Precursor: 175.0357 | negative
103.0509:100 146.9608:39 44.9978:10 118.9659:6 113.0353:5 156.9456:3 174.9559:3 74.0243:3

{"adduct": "[M-H]-", "neutral_mass": "176.0433", "candidate_formulas": "C8H13ClS (+1.9 ppm), C5H8N2O5 (-2.0 ppm), C11H6F2 (-4.4 ppm)", "formula": "C5H8N2O5", "precursor_ion": "C5H7N2O5-", "fragments": "113.0353 C4H5N2O2-, 103.0509 C3H7N2O2-, 44.9978 CHO2-", "instrument": "Orbitrap ID-X", "collision_energy": "20% (normalized)"}
